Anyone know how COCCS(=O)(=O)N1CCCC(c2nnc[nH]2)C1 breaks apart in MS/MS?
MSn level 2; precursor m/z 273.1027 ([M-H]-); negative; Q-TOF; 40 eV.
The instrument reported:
82.0428 = 8
90.9885 = 3
94.0413 = 9
106.0289 = 5
108.0517 = 3
108.0582 = 4
120.0558 = 6
121.0512 = 5
122.0748 = 4
149.0839 = 100
151.0986 = 62
